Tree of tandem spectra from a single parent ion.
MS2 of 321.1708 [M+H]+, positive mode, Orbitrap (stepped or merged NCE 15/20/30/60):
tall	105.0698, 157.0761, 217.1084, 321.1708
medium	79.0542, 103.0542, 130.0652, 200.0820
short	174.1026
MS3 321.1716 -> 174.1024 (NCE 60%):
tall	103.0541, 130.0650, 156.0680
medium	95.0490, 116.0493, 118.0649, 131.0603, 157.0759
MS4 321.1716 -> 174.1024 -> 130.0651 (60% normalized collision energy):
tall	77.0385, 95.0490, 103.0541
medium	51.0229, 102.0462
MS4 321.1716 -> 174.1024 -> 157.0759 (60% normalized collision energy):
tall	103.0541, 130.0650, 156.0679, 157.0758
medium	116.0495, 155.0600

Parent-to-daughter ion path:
C19H21N4O+ -(C9H9NO)-> C10H12N3+ -(CH4N2)-> C9H8N+
C19H21N4O+ -(C9H9NO)-> C10H12N3+ -(H3N)-> C10H9N2+
{"formula": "C19H20N4O", "smiles": "CC(NC(=O)NCc1ccccc1-n1ccnc1)c1ccccc1"}
